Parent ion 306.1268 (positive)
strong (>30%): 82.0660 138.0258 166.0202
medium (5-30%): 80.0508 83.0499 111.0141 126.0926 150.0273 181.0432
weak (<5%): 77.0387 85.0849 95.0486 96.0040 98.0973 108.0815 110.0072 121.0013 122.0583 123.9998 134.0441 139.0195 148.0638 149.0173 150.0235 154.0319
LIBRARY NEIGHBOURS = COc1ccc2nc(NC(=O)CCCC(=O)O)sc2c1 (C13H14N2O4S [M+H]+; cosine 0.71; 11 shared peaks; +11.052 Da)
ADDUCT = [M+H]+
FORMULA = C15H19N3O2S
PRECURSOR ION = C15H20N3O2S+
FRAGMENTS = 181.0432 C8H9N2OS+, 166.0202 C7H6N2OS+, 138.0258 C6H6N2S+, 83.0499 C5H7O+, 82.0660 C5H8N+
SMILES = COc1ccc2nc(NC(=O)CC3CCNCC3)sc2c1
INSTRUMENT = Bruker timsTOF Pro 2
COLLISION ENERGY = 60 eV
CCS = 175.3
